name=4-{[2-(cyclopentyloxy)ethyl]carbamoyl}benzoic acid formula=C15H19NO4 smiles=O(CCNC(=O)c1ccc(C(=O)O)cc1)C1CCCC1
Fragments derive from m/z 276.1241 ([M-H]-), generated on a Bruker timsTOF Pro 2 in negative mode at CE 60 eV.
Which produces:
81.0350, 100 <C5H5O-> / 83.0497, 60 <C5H7O-> / 102.0349, 36 <C7H4N-> / 119.0374, 16 <C7H5NO-> / 135.0642, 18 / 146.0620, 27 <C9H8NO->
160.0404, 8 <C9H6NO2-> / 162.0568, 9 <C9H8NO2->
